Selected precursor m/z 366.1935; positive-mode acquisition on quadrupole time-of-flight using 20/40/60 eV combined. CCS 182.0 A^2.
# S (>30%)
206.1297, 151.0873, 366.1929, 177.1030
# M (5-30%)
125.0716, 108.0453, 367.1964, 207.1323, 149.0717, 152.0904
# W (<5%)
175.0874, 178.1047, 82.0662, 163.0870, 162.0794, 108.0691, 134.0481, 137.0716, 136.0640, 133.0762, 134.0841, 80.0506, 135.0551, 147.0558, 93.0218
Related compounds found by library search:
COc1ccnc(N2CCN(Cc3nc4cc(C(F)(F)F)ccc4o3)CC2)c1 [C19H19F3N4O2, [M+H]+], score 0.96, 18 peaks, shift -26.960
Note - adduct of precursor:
[M+H]+
Candidate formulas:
C20H23N5O2 (+2.9 ppm), C15H21F2N9 (-7.1 ppm), C18H33Cl2NO2 (-7.2 ppm); 39 CHNOPSFCl formulas within 10 ppm
What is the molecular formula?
C20H23N5O2
Ion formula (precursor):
C20H24N5O2+
Key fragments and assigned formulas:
206.1297 C11H16N3O+, 177.1030 C10H13N2O+, 151.0873 C8H11N2O+, 125.0716 C6H9N2O+, 108.0453 C6H6NO+
Moieties:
methoxy, tertiary amine, benzene ring, pyridine, piperazine
Name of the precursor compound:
1-(4-methoxypyridin-2-yl)-4-[2-(3-phenyl-1,2,4-oxadiazol-5-yl)ethyl]piperazine
Proposed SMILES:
COc1ccnc(N2CCN(CCc3nc(-c4ccccc4)no3)CC2)c1
